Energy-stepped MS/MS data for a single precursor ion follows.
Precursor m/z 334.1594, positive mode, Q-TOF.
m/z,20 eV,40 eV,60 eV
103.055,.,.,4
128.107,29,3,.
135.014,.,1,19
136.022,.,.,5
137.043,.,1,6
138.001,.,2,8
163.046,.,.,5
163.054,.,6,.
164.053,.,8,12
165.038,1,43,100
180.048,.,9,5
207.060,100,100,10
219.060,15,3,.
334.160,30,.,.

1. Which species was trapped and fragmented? [M+H]+
2. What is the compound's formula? C17H23N3O2S
3. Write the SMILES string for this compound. CC(NCc1nnc(-c2cc3c(s2)CCCC3)o1)C1CCOC1
